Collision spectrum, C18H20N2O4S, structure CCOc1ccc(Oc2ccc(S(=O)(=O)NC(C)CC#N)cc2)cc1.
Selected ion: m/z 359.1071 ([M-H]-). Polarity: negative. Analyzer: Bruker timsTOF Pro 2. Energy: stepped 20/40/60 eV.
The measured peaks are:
strong (>30%): 318.082 359.108
medium (5-30%): 108.022 197.061 198.068 263.027 289.042 292.066
weak (<5%): 155.004 169.065 181.020 277.055
